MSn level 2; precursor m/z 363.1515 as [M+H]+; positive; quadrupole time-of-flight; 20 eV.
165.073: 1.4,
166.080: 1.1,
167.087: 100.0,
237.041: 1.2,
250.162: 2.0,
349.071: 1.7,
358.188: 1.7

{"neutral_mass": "362.1431", "formula": "C22H19FN2O2", "smiles": "O=C(CNC(=O)c1ccc(F)cc1)NC(c1ccccc1)c1ccccc1"}
